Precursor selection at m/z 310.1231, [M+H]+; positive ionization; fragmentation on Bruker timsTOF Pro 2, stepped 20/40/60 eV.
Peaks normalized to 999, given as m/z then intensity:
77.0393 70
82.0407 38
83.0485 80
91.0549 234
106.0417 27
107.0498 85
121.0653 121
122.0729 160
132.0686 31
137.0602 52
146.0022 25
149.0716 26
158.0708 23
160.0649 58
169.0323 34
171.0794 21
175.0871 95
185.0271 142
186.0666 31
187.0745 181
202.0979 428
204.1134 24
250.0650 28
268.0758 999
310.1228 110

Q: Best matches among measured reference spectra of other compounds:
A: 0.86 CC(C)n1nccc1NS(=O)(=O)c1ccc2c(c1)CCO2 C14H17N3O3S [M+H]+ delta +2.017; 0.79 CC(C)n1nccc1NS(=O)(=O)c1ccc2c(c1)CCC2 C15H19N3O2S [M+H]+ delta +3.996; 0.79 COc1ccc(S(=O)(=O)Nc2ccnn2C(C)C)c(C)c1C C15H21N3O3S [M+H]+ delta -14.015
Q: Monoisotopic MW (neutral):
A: 309.1147
Q: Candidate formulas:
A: C14H19N3O3S (+3.6 ppm), C13H22Cl2FN3 (-5.4 ppm), C13H18F3NO4 (-9.6 ppm); 39 CHNOPSFCl formulas within 10 ppm
Q: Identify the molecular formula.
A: C14H19N3O3S
Q: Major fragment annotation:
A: 268.0758 C11H14N3O3S+, 185.0271 C8H9O3S+, 122.0729 C6H8N3+, 121.0653 C8H9O+, 107.0498 C7H7O+, 91.0549 C7H7+, 82.0407 C3H4N3+, 77.0393 C6H5+
Q: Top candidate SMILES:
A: COc1ccc(S(=O)(=O)Nc2ccnn2C(C)C)cc1C
Q: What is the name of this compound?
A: 4-methoxy-3-methyl-N-[1-(propan-2-yl)-1H-pyrazol-5-yl]benzene-1-sulfonamide
